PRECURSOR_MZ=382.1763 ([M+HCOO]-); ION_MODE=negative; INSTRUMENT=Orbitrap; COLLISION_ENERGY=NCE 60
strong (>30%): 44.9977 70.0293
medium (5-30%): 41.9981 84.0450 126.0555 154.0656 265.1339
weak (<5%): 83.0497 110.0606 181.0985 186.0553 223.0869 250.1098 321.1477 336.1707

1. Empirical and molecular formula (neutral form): C20H23N3O2
2. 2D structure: CC(NC(=O)C1(C)CCC(=O)NC1)c1ccc(-c2cccnc2)cc1
